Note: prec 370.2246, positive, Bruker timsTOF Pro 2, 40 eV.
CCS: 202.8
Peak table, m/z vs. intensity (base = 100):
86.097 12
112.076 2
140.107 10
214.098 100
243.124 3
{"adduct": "[M+H]+", "neutral_mass": "369.2165", "precursor_ion": "C20H28N5O2+", "formula": "C20H27N5O2", "groups": "amide, benzene ring, piperidine", "smiles": "C(CC(=O)N1CCCCC1)NC(=O)c1nn(-c2ccc(C)cc2C)nc1C"}
